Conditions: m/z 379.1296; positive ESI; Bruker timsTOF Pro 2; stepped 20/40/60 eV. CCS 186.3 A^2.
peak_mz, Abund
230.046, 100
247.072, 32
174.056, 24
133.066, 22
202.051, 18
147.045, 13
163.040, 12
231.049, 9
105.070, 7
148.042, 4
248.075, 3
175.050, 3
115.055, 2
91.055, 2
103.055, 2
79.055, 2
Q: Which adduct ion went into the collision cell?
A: [M+H]+
Q: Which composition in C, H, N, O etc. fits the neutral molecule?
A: C21H18N2O5
Q: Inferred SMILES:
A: O=C(NC1c2ccccc2CC1O)c1ncoc1-c1ccc2c(c1)OCCO2
